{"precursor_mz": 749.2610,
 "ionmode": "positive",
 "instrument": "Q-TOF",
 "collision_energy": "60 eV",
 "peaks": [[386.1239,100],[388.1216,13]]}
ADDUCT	[2M+Na]+
NEUTRAL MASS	363.1350
FORMULA	C18H22ClN3O3
RDBE	9
